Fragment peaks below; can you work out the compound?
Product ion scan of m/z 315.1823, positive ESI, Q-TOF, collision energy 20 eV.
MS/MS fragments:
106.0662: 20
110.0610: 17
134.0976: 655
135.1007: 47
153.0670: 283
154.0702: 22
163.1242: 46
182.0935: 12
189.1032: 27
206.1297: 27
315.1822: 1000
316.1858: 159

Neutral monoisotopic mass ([M+H]+): 315.1823 - 1.0073 = 314.1750 Da
Even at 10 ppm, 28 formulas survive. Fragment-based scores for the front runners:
C14H23FN4O3 -1.3 ppm, 84%
C17H22N4O2 +2.4 ppm, 86%
C10H19FN10O +7.3 ppm, 86%
C14H26N4O2S -8.4 ppm, 86%
Tied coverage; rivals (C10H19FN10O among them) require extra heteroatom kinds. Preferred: C17H22N4O2, +2.4 ppm, RDBE 9.
Consistent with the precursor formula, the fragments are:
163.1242 C10H15N2+, loss of C7H8N2O2
153.0670 C7H9N2O2+, loss of C10H14N2
134.0976 C9H12N+, loss of C8H11N3O2
Cleaved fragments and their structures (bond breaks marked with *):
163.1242 *N1CC(C)(C)C1c1cccnc1
153.0670 *C(=O)NCCc1cc(C)no1
134.0976 *C(c1cccnc1)C(*)(C)C
Final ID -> Cc1cc(CCNC(=O)N2CC(C)(C)C2c2cccnc2)on1 | C17H22N4O2
